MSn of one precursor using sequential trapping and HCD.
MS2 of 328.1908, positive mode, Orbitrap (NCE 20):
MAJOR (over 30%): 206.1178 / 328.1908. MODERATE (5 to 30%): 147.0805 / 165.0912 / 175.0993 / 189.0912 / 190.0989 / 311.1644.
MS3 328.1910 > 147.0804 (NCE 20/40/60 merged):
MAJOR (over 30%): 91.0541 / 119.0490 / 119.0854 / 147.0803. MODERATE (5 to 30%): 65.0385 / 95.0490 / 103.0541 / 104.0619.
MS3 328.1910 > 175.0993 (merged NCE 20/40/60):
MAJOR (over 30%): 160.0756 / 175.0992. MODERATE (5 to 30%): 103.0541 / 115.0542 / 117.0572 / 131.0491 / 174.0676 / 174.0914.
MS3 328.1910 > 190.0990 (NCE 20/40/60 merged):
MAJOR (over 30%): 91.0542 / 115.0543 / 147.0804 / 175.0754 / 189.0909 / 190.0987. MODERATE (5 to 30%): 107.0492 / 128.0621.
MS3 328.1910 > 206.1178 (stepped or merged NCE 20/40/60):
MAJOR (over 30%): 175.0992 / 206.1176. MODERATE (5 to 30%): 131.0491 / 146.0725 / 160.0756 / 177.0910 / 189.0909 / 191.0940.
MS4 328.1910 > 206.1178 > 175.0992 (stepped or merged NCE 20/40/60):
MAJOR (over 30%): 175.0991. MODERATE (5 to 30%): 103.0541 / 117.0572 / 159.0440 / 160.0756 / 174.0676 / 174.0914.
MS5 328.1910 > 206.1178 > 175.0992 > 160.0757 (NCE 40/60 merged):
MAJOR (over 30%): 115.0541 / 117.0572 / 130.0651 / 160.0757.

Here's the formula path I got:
C20H26NO3+ -(C10H15NO2)-> C10H11O+
C20H26NO3+ -(C9H13O2)-> C11H13NO+
C20H26NO3+ -(C8H12NO)-> C12H14O2+
C20H26NO3+ -(C8H10O)-> C12H16NO2+ -(CH3O)-> C11H13NO+ -(CH3)-> C10H10NO+
Question: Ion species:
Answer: [M+H]+
Question: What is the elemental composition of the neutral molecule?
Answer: C20H25NO3
Question: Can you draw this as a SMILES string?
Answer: CCc1ccc(OCC2NCCc3cc(OC)c(OC)cc32)cc1
